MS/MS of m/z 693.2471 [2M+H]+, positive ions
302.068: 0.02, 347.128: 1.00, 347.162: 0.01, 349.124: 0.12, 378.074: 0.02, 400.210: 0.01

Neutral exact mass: 346.1197. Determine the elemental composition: C17H19ClN4O2. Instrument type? Bruker timsTOF Pro 2. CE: 20 eV. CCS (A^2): 254.2.
